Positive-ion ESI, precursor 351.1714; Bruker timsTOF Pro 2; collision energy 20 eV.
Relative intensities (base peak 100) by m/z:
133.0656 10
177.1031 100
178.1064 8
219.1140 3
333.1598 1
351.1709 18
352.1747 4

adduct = [M+H]+
neutral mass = 350.1630
fragments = 219.1140 C12H15N2O2+, 177.1031 C10H13N2O+, 133.0656 C9H9O+
formula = C21H22N2O3
smiles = O=C(CC1CCOc2ccccc21)Nc1cccc(N2CCCC2=O)c1
